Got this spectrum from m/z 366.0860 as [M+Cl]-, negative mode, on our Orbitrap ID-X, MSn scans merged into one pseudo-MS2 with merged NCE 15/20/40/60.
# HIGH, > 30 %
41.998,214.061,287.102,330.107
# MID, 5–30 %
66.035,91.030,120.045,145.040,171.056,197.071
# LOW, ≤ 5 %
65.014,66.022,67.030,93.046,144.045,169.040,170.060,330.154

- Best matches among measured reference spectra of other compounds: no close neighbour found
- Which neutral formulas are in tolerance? C16H17N3O5 (-0.7 ppm), C12H13F4N7 (-0.8 ppm), C22H15F2N (-2.0 ppm); 25 CHNOPSFCl formulas within 5 ppm
- Elemental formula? C16H17N3O5
- What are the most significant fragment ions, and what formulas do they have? 287.102 C15H15N2O4-; 145.040 C8H5N2O-; 120.045 C7H6NO-; 91.030 C5H3N2-; 65.014 C3HN2-; 41.998 CNO-
- Class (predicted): Pyrimidine 2-deoxyribonucleosides
- SMILES: O=C(Nc1ccn(C2CC(O)C(CO)O2)c(=O)n1)c1ccccc1
- Molecule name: N4-Benzoyl-2'-deoxycytidine
